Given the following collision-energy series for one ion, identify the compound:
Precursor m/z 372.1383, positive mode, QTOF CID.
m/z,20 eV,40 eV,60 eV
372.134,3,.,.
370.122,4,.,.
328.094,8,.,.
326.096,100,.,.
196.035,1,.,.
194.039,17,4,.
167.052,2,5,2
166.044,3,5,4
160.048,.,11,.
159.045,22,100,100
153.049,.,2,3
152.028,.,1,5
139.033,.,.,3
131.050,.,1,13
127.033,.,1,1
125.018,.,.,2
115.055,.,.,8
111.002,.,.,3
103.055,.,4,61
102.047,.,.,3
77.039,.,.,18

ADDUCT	[M+H]+
FORMULA	C19H21N3O3S
SMILES	CCOCc1c(C(=O)N2CCN(c3nccs3)CC2)oc2ccccc12
NAME	1-[3-(ethoxymethyl)-1-benzofuran-2-carbonyl]-4-(1,3-thiazol-2-yl)piperazine
